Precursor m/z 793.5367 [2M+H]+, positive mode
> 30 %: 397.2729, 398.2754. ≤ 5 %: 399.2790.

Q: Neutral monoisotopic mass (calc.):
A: 396.2638
Q: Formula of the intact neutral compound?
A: C22H32N6O
Q: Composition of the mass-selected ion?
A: C44H65N12O2+
Q: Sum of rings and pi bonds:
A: 10
Q: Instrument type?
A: Bruker timsTOF Pro 2
Q: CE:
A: 20 eV
Q: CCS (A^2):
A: 288.5
